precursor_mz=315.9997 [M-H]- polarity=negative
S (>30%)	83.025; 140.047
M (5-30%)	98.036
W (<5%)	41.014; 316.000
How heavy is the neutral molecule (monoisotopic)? 317.0059
Formula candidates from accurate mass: C15H9FNO2PS (-1.9 ppm), C10H17Cl2NO2S2 (-2.5 ppm), C11H12ClN3O2S2 (+3.2 ppm), C8H8Cl2F3N5O (+3.7 ppm); 36 CHNOPSFCl formulas within 5 ppm
Which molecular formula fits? C11H12ClN3O2S2
Calculated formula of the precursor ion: C11H11ClN3O2S2-
Structure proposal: CC(=O)NC1=NN(C(C)=O)C(C)(c2ccc(Cl)s2)S1
Instrument: Orbitrap ID-X
Collision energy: 30% (normalized)
